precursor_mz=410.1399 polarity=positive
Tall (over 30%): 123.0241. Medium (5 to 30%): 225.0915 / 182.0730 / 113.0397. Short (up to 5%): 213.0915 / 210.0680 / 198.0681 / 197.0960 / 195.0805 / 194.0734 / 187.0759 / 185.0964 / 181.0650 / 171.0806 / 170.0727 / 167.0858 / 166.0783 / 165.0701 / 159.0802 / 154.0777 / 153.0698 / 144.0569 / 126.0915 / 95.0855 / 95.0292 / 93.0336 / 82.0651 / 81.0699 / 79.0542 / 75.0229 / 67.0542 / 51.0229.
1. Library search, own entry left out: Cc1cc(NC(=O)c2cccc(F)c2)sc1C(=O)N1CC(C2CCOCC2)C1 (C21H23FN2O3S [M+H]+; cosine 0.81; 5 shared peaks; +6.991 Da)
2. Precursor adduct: [M+H]+
3. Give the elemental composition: C23H20FNO5
4. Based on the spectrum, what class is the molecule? Benzenoids > Naphthalenes
5. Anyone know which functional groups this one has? carboxylic acid; amide; methoxy; benzene ring; aryl fluoride
6. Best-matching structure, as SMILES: COc1ccc2cc(OCC3(C(=O)O)CN(C(=O)c4ccc(F)cc4)C3)ccc2c1
7. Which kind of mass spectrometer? Orbitrap ID-X
8. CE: 60% (normalized)
